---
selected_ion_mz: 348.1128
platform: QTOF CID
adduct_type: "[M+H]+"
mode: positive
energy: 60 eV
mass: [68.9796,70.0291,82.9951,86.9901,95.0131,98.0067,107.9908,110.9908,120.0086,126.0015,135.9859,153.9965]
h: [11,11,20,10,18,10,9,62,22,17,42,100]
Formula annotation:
C15H17N5O3S
Name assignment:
5-[4-(4-methoxypyrimidin-2-yl)piperazine-1-carbonyl]thiophene-3-carboxamide
SMILES:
C(N)(=O)c1csc(C(=O)N2CCN(c3nccc(OC)n3)CC2)c1
